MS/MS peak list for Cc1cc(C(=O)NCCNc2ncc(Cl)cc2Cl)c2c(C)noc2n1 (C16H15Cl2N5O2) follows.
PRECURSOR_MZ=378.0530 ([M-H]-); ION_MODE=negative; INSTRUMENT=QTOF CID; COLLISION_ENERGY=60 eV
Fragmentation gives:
65.004 ... 0.06
89.015 ... 0.03 [C5HN2-]
97.980 ... 0.02
106.030 ... 0.07
124.991 ... 1.00 [C5H2ClN2-]
160.968 ... 0.28 [C5H3Cl2N2-]
190.061 ... 0.02 [C9H8N3O2-]
CCS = 186.9
